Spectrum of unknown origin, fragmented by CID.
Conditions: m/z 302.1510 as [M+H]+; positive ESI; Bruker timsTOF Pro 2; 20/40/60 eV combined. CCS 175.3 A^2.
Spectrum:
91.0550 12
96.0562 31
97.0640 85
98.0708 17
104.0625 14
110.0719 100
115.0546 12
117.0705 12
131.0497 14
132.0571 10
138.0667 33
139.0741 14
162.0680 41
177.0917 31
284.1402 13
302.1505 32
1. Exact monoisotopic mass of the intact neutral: 301.1426
2. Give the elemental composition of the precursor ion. C16H20N3O3+
3. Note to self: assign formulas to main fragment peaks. 138.0667 C6H8N3O+, 110.0719 C5H8N3+, 97.0640 C6H9O+
4. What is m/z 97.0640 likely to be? C6H9O+
5. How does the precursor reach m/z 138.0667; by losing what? C10H12O2
6. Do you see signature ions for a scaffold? 91.0550 = benzyl/tropylium
7. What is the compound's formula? C16H19N3O3
8. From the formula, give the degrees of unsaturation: 9
9. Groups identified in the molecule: amide; methoxy; benzene ring; pyrazole
10. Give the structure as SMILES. C=CCc1ccc(OCC(=O)Nc2ccn(C)n2)c(OC)c1
